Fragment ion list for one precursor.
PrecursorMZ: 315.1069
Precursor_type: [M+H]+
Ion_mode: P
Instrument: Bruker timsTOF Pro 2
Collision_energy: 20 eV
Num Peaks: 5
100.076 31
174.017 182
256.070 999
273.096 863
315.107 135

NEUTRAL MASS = 314.0991
PRECURSOR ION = C13H14F3N4O2+
FRAGMENTS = 273.096 C11H12F3N4O+, 256.070 C11H9F3N3O+, 100.076 C5H10NO+
NEUTRAL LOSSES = C2H2O (ketene) to 273.096
FORMULA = C13H13F3N4O2
RDBE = 8
GROUPS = amide, pyridine, trifluoromethyl
NAME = N-(2-{5-[6-(trifluoromethyl)pyridin-3-yl]-1,2,4-oxadiazol-3-yl}propan-2-yl)acetamide
SMILES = CC(=O)NC(C)(C)c1noc(-c2ccc(C(F)(F)F)nc2)n1
